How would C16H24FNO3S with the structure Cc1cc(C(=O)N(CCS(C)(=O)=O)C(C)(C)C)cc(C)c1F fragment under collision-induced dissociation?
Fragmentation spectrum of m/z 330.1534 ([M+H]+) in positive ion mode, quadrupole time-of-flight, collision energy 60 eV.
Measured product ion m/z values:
> 30 %: [77.0384 [C6H5+], 103.0549, 123.0614 [C8H8F+], 151.0543]
5–30 %: [97.0442, 97.0468, 103.0597, 151.0606]
